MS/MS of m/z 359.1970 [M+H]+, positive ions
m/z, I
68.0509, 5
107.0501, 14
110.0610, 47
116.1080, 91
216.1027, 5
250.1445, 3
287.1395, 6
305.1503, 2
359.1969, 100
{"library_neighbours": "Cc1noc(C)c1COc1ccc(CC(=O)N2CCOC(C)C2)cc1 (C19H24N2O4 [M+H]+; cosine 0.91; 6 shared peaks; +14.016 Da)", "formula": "C20H26N2O4", "fragments": "287.1395 C16H19N2O3+; 216.1027 C13H14NO2+; 116.1080 C6H14NO+; 110.0610 C6H8NO+; 107.0501 C7H7O+", "rdbe": "9", "smiles": "Cc1noc(C)c1COc1ccc(CC(=O)N2CCOCCC2C)cc1", "name": "2-{4-[(3,5-dimethyl-1,2-oxazol-4-yl)methoxy]phenyl}-1-(5-methyl-1,4-oxazepan-4-yl)ethan-1-one", "instrument": "Bruker timsTOF Pro 2", "collision_energy": "20/40/60 eV combined", "ccs": "193.6"}
